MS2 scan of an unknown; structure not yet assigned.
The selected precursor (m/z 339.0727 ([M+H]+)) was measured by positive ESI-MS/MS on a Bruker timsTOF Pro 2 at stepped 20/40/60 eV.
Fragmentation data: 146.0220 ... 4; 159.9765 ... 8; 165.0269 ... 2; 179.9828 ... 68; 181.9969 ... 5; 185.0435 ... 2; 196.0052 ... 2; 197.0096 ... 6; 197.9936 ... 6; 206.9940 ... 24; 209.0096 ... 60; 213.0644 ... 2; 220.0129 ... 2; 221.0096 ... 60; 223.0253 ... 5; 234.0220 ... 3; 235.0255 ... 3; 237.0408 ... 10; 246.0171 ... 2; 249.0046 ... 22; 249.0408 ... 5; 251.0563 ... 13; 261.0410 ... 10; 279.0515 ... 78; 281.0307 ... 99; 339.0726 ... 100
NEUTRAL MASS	338.0645
FORMULA	C13H14ClF3N2O3
GROUPS	ester, methoxy, aniline nitrogen, pyridine, morpholine, trifluoromethyl, aryl chloride
SMILES	COC(=O)C1CN(c2ncc(C(F)(F)F)cc2Cl)CC(C)O1
NAME	methyl (6R)-4-[3-chloro-5-(trifluoromethyl)pyridin-2-yl]-6-methylmorpholine-2-carboxylate
